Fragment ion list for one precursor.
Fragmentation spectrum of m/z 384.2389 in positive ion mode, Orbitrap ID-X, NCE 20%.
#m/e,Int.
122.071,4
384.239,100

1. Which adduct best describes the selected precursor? [M+H]+
2. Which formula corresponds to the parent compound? C21H29N5O2
3. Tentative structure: O=C1C2C3CCC(C3)C2C(=O)N1CCCCN1CCN(c2ncccn2)CC1
4. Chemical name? Tandospirone
